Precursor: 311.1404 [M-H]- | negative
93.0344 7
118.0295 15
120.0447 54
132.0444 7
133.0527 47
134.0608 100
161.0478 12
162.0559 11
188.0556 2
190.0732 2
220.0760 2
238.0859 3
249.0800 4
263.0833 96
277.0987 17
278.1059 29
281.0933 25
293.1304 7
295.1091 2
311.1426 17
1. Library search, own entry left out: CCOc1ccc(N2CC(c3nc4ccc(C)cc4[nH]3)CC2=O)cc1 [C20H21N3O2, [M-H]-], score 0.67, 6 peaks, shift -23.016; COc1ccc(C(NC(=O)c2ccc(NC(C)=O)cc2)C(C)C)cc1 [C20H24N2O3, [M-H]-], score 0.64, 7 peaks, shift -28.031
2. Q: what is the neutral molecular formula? C18H20N2O3
3. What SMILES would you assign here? COc1ccc(CN(C)C(=O)c2cc3c([nH]c2=O)CCC3)cc1
4. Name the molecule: N-[(4-methoxyphenyl)methyl]-N-methyl-2-oxo-1H,2H,5H,6H,7H-cyclopenta[b]pyridine-3-carboxamide
5. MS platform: Bruker timsTOF Pro 2
6. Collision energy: 40 eV
7. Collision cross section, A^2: 183.9
